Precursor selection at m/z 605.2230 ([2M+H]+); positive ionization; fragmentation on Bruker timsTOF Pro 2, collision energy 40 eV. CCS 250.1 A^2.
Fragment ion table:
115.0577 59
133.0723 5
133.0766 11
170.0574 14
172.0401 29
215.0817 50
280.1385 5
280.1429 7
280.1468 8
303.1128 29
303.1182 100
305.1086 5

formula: C16H18N2O2S
fragments: 215.0817 C12H11N2O2+; 172.0401 C10H6NO2+; 115.0577 C6H11S+
smiles: CCCC1SCCN1C(=O)c1cc2ccccc2c(=O)[nH]1
name: 3-(2-propyl-1,3-thiazolidine-3-carbonyl)-1,2-dihydroisoquinolin-1-one
